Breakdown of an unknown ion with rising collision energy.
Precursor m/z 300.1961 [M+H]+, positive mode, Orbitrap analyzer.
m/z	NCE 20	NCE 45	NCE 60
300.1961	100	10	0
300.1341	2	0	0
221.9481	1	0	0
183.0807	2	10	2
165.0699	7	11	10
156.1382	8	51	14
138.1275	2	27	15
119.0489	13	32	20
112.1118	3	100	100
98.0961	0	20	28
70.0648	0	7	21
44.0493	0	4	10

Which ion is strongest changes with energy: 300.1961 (C19H26NO2+) at the low end, 112.1118 (C7H14N+) at the high end.
{"fragments": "183.0807 C13H11O+; 165.0699 C13H9+; 156.1382 C9H18NO+; 138.1275 C9H16N+; 112.1118 C7H14N+; 98.0961 C6H12N+; 70.0648 C4H8N+; 44.0493 C2H6N+", "formula": "C19H25NO2", "smiles": "CC1CCN(CC(O)COc2ccc3ccccc3c2)CC1"}
